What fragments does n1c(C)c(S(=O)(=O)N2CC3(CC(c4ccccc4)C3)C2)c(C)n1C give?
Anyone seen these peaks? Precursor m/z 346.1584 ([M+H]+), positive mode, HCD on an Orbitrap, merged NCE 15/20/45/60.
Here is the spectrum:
strong (>30%): 346.1585 110.0837
medium (5-30%): 202.0644 173.0380 140.0166 56.0493 237.1057 242.0957 112.0219 91.0540 109.0758 111.0915
weak (<5%): 125.0708 129.0697 128.0618 98.0963
